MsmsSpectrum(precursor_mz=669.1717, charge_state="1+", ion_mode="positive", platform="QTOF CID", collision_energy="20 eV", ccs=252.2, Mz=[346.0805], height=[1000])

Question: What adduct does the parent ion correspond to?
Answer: [2M+Na]+
Question: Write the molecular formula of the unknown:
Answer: C17H13N3O4
Question: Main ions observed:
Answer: 346.0805 C17H13N3NaO4+
